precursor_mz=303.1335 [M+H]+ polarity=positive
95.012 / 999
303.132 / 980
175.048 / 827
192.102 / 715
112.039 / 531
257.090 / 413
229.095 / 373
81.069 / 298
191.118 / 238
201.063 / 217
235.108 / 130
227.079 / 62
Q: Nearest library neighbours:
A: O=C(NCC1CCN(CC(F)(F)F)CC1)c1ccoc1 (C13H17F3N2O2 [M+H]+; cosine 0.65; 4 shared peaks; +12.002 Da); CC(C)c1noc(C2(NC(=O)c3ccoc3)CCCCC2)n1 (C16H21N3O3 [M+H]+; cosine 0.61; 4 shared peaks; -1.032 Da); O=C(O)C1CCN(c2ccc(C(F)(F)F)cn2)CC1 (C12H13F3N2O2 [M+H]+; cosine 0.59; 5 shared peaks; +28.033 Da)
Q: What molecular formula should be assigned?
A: C16H18N2O4
Q: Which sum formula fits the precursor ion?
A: C16H19N2O4+
Q: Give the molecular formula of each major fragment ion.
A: 235.108 C12H15N2O3+; 192.102 C11H14NO2+; 191.118 C11H15N2O+; 112.039 C5H6NO2+; 95.012 C5H3O2+; 81.069 C6H9+
Q: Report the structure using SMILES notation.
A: c1(C(=O)NC2CCCCC2NC(=O)c2ccco2)ccco1
Q: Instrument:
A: Orbitrap ID-X
Q: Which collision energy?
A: stepped or merged NCE 20/30/45/60
